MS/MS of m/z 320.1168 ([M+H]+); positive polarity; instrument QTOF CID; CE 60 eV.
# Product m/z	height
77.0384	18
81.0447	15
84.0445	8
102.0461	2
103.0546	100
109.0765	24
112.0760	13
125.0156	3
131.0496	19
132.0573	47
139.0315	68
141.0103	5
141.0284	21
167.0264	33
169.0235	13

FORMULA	C16H18ClN3O2
FRAGMENTS	167.0264 C9H8ClO+, 139.0315 C8H8Cl+, 131.0496 C9H7O+, 109.0765 C6H9N2+, 103.0546 C8H7+
DIAGNOSTIC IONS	125.0156 = chlorobenzyl; 77.0384 = phenyl
GROUPS	amide; benzene ring; pyrazole; aryl chloride
SMILES	O=C(NCCCn1cccn1)C1COc2ccc(Cl)cc2C1
